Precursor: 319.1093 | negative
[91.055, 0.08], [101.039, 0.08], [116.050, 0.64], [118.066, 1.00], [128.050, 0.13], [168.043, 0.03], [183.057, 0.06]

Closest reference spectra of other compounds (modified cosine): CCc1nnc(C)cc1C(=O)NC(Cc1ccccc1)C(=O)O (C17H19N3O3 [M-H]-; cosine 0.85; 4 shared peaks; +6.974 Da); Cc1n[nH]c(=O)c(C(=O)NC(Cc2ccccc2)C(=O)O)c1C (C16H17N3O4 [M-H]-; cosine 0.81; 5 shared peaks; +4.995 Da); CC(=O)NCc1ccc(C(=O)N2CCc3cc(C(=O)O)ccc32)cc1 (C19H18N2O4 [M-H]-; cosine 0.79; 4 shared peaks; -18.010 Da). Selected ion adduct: [M-H]-. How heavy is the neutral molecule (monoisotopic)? 320.1161. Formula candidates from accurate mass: C12H16N8OS (-0.6 ppm), C19H16N2O3 (+1.5 ppm), C11H21ClN6OS (-6.3 ppm), C14H14F2N6O (-9.8 ppm); 59 CHNOPSFCl formulas within 10 ppm. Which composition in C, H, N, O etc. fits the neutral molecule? C19H16N2O3. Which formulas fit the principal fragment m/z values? 183.057 C11H7N2O-; 128.050 C9H6N-; 118.066 C8H8N-; 116.050 C8H6N-; 101.039 C8H5-; 91.055 C7H7-. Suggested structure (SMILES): O=C(NC(Cc1ccccc1)C(=O)O)c1cccc2cccnc12. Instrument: Bruker timsTOF Pro 2. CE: 60 eV. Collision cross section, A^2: 179.0.
